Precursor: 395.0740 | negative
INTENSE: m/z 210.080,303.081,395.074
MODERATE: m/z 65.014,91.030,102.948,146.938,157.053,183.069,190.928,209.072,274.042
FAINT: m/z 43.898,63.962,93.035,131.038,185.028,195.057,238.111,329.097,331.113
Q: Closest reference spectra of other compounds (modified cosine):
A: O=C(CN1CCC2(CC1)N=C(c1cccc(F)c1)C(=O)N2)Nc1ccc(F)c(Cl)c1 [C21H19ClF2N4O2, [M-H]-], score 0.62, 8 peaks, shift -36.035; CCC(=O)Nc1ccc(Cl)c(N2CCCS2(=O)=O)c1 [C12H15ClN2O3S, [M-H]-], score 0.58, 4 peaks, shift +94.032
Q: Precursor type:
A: [M-H]-
Q: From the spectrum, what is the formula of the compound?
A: C17H20N2O5S2
Q: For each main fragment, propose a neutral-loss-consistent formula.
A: 303.081 C15H15N2O3S-; 274.042 C13H10N2O3S-
Q: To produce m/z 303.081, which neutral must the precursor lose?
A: C2H4O2S
Q: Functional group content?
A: aniline nitrogen, sulfonamide, benzene ring
Q: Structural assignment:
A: CCOc1ccc(S(=O)(=O)Nc2cccc(N3CCCS3(=O)=O)c2)cc1
Q: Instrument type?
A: Orbitrap ID-X
Q: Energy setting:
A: stepped or merged NCE 20/45/60
